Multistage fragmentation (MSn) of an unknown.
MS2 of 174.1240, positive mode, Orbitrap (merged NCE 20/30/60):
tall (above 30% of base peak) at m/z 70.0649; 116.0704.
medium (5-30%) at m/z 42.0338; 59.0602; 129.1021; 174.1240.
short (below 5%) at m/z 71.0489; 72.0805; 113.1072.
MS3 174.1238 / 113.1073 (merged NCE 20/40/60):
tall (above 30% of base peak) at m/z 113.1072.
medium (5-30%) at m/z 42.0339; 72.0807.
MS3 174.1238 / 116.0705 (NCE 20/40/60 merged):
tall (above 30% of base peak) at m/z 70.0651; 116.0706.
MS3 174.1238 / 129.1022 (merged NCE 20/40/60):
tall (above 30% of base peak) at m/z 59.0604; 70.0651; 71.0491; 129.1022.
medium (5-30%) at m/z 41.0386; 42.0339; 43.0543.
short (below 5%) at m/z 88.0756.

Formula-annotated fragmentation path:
C7H16N3O2+, minus CH3NO2 gives C6H13N2+
C7H16N3O2+, minus C2H6N2 gives C5H10NO2+
C7H16N3O2+, minus CH3NO gives C6H13N2O+
Ionization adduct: [M+H]+. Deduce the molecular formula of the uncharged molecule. C7H15N3O2. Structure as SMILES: CC(N)=NCCCC(N)C(=O)O. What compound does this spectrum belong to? N5-(1-Iminoethyl)ornithine.
